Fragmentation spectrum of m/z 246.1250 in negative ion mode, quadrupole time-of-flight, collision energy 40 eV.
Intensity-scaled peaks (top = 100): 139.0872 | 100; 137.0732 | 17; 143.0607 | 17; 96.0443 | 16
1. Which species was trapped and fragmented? [M-H]-
2. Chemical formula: C13H17N3O2
3. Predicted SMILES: O=C(NCc1ccc[nH]c1=O)C12CCC1CNC2
